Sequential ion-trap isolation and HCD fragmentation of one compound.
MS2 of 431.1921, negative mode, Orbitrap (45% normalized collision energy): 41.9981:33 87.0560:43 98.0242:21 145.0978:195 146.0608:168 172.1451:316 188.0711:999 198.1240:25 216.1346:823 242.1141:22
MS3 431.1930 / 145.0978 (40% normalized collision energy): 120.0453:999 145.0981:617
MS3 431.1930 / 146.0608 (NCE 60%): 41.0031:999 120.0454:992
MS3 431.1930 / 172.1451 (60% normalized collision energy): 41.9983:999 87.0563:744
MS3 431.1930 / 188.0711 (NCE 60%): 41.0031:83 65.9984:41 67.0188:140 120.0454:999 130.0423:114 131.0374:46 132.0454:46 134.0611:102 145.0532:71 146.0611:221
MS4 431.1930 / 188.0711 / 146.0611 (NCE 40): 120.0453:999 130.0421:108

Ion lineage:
C21H27N4O6-, minus C15H14N2O4 gives C6H13N2O2-
C21H27N4O6-, minus C12H19N3O5 gives C9H8NO-
C21H27N4O6-, minus C13H9NO5 gives C8H18N3O-
C21H27N4O6-, minus C10H17N3O4 gives C11H10NO2-, minus C2H2O gives C9H8NO-
Q: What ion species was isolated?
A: [M-H]-
Q: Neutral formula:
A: C21H28N4O6
Q: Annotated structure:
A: Cc1c(CC(=O)NCCCCC(NC(=O)C(C)N)C(=O)O)c(=O)oc2cc(N)ccc12
Q: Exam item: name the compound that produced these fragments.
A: D-Ala-Lys-AMCA
